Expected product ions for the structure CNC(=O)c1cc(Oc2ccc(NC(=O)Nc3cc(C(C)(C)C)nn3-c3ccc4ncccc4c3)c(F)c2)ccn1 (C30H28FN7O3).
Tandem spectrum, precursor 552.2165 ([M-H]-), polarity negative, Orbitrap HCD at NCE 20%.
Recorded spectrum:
240.0766 : 9
260.0830 : 91 = C16H10N3O-
265.1448 : 100 = C16H17N4-
532.2122 : 5 = C30H26N7O3-
552.2169 : 17 = C30H27FN7O3-
